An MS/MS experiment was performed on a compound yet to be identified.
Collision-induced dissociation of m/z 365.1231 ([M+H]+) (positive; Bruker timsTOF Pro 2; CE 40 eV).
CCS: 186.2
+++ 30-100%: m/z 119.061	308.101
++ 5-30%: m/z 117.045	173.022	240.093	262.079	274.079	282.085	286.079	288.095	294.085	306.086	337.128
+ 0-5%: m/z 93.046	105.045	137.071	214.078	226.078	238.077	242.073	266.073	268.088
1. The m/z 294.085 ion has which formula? C14H11F3N3O+
2. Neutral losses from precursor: CO (carbon monoxide) to 337.128
3. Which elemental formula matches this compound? C17H15F3N4O2
4. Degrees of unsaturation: 11
5. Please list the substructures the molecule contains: amide; lactam; aniline nitrogen; benzene ring; pyridine; piperazine; trifluoromethyl
6. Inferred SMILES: O=C1CN(c2ccc(NC(=O)c3ccccc3C(F)(F)F)cn2)CCN1
